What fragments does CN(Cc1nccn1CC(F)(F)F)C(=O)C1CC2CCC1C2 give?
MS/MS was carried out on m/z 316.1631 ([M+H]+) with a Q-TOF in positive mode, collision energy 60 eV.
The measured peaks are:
| m/z | rel. int. | ion |
|---|---|---|
| 67.055 | 26 | C5H7+ |
| 81.045 | 26 | C4H5N2+ |
| 82.053 | 21 | C4H6N2+ |
| 93.070 | 72 | C7H9+ |
| 95.086 | 999 | C7H11+ |
| 131.042 | 98 | C5H5F2N2+ |
| 151.048 | 908 | C5H6F3N2+ |
| 163.048 | 795 | C6H6F3N2+ |
